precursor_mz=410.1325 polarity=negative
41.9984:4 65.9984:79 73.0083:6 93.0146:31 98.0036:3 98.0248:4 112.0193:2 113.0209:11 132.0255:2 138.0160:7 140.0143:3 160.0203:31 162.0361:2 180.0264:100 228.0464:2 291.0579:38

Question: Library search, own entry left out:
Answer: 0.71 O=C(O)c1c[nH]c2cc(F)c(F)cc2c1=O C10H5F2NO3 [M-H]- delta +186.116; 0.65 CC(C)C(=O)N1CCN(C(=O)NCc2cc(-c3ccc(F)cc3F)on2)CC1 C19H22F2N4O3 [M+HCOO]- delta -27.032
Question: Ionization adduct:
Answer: [M-H]-
Question: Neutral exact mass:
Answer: 411.1394
Question: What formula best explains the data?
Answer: C22H19F2N3O3
Question: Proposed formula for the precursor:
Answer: C22H18F2N3O3-
Question: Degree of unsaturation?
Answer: 14
Question: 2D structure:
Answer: Cc1ccc(N2CC(C(=O)NCc3cc(-c4ccc(F)cc4F)on3)CC2=O)cc1
Question: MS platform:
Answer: Orbitrap ID-X, MSn scans merged into one pseudo-MS2
Question: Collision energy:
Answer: NCE 15/20/40/60 merged
